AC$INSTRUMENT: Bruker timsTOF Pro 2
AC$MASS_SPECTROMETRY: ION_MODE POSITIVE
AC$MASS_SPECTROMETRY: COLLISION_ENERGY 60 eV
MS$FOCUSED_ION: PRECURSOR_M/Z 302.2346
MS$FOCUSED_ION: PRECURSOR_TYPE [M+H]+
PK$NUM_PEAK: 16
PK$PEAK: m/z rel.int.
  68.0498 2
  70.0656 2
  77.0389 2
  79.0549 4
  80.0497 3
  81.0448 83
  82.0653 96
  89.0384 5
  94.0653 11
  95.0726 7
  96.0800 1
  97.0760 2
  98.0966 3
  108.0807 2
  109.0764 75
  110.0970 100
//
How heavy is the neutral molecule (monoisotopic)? 301.2266. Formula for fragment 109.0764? C6H9N2+. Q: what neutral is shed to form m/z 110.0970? C10H16N4. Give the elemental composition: C17H27N5. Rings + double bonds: 7. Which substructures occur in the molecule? tertiary amine; piperidine; imidazole; pyrazole. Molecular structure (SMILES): CCn1ccnc1CN1CCCCC1Cn1nc(C)cc1C.
